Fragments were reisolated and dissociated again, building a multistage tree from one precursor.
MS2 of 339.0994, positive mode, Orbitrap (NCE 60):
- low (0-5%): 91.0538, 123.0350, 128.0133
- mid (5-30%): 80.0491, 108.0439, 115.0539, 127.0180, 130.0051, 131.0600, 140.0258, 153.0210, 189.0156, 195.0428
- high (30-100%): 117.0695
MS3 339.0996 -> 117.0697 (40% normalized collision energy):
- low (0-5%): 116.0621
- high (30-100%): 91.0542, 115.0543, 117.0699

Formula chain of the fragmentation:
C18H16ClN4O+ -(C9H7ClN4O)-> C9H9+
ADDUCT	[M+H]+
FORMULA	C18H15ClN4O
SMILES	O=C(Nc1ccn(-c2ncccc2Cl)n1)C1CCc2ccccc21
